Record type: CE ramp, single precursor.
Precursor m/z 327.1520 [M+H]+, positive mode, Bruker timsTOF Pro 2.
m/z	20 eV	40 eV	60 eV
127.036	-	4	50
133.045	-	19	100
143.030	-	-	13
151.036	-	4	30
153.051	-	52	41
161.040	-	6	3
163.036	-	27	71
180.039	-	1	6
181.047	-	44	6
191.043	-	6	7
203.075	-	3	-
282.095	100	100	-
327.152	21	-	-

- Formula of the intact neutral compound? C16H20F2N2O3
- Assigned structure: CN(C)CCN(CC(=O)O)C(=O)C1CC1c1cccc(F)c1F
